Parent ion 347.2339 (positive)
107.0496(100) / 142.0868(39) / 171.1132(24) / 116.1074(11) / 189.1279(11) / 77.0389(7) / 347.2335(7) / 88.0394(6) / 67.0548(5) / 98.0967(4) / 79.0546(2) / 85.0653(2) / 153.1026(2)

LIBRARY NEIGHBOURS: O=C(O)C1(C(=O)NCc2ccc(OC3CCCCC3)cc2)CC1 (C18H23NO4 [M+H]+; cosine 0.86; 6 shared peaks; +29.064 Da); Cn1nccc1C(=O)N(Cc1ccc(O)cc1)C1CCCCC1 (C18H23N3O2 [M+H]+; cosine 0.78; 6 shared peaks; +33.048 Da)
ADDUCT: [M+H]+
NEUTRAL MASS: 346.2256
FORMULA: C20H30N2O3
FRAGMENTS: 171.1132 C8H15N2O2+, 142.0868 C7H12NO2+, 107.0496 C7H7O+
SMILES: CN(CC1CC(O)C1)C(=O)NCc1ccc(OC2CCCCC2)cc1
INSTRUMENT: Bruker timsTOF Pro 2
COLLISION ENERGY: 20/40/60 eV combined
CCS: 196.4
